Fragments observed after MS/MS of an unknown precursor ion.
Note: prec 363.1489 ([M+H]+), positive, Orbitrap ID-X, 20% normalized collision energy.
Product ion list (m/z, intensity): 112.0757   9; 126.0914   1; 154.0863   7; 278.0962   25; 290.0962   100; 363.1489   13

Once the [M+H]+ adduct is accounted for, M = 363.1489 - 1.0073 = 362.1416 Da.
formula_candidates=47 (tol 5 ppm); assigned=C17H22N4O3S; error=+1.0 ppm; rdbe=9
Going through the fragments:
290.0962 C14H16N3O2S+, loss of C3H7NO
278.0962 C13H16N3O2S+, loss of C4H7NO
112.0757 C6H10NO+, loss of C11H13N3O2S
Proposed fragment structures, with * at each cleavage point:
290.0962 *Cc1ccc(-c2noc(C3CCN(C(C)=O)CC3)n2)s1
278.0962 *c1ccc(-c2noc(C3CCN(C(C)=O)CC3)n2)s1
Verdict: N-({5-[5-(1-ACETYLPIPERIDIN-4-YL)-1,2,4-OXADIAZOL-3-YL]THIOPHEN-2-YL}METHYL)PROPANAMIDE, formula C17H22N4O3S, SMILES CCC(=O)NCc1ccc(-c2noc(C3CCN(C(C)=O)CC3)n2)s1.
